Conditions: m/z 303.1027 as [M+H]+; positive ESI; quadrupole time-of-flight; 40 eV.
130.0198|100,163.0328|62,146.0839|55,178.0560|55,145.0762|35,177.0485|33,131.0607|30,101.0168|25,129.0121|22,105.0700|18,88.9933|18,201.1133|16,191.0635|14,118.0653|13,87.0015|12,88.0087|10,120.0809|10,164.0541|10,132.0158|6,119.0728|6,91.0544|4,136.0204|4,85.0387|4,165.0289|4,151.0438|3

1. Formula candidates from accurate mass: C13H14N6OS (+1.5 ppm), C11H17F3O6 (-7.6 ppm), C15H23ClS2 (+8.1 ppm), C9H20ClFN4O2S (-8.4 ppm), C10H18N6OS2 (-9.7 ppm); 54 CHNOPSFCl formulas within 10 ppm
2. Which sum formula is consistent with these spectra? C13H14N6OS
3. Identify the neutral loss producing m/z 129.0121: C9H10N4
4. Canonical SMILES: o1c(C)nnc1CSc1nnnn1-c1cc(C)cc(C)c1
